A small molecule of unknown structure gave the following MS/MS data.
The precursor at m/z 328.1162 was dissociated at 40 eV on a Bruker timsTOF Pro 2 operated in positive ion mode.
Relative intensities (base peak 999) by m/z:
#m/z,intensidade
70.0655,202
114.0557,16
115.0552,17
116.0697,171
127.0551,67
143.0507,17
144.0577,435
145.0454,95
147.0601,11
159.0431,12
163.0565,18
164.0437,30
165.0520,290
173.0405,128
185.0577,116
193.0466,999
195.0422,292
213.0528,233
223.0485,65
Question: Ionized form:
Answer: [M+H]+
Question: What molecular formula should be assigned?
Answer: C16H16F3NO3
Question: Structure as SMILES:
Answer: c1cccc(C2CC2C(=O)N2CCCC2C(=O)O)c1C(F)(F)F
